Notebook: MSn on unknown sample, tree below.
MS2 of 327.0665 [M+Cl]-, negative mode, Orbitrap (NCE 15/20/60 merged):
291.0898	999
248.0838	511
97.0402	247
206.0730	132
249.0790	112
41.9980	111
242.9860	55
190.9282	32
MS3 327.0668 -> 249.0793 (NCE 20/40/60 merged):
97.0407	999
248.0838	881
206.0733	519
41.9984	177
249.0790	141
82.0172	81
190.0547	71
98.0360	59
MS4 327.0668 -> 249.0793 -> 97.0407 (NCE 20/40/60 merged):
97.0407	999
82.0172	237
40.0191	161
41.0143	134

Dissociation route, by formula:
C13H13ClFN4O3- -(C2H3ClO)-> C11H10FN4O2- -(C7H5FN2O)-> C4H5N2O-
- Which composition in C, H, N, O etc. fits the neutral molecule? C13H13FN4O3
- Report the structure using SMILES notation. O=C(N)c1cc(NCC(=O)Nc2cc(C)on2)ccc1F
